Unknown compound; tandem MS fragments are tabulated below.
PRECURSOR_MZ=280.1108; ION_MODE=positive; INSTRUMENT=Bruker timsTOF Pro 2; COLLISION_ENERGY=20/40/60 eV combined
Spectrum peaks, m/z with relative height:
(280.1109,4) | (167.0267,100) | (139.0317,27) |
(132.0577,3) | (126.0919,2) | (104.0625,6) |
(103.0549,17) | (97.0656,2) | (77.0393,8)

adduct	[M+H]+
formula	C15H18ClNO2
smiles	O=C(CC1CCC1)NCc1cc(Cl)cc2c1OCC2
